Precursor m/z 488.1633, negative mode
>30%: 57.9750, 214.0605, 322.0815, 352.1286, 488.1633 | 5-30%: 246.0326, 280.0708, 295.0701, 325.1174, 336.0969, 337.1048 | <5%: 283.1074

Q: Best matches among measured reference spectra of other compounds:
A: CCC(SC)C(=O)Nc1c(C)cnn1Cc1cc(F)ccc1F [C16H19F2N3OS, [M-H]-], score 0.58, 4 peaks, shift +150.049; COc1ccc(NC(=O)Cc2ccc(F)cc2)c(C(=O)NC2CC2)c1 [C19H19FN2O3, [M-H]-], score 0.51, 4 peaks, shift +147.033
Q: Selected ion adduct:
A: [M-H]-
Q: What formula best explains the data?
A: C27H27N3O4S
Q: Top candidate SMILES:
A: COc1ccc(C2C3=C(CCCC3=O)Nc3[nH]c(SCc4ccc(C)cc4)nc(=O)c32)cc1OC
Q: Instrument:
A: Orbitrap ID-X
Q: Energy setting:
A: stepped or merged NCE 20/45/60
